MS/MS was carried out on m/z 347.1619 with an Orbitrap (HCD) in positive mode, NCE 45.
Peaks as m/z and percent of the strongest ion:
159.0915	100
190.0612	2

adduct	[M+H]+
neutral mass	346.1542
formula	C19H18N6O
precursor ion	C19H19N6O+
smiles	Cn1c(CCNC(=O)c2cc(-c3ccccn3)n[nH]2)nc2ccccc21
